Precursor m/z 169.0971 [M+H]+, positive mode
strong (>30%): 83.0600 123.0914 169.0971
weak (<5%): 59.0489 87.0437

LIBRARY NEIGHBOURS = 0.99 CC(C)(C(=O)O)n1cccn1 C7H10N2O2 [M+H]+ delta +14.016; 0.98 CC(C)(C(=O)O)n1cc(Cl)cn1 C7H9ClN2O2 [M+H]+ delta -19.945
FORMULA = C8H12N2O2
SMILES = Cc1ccn(C(C)(C)C(=O)O)n1
INSTRUMENT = Orbitrap ID-X
COLLISION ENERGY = 20% (normalized)
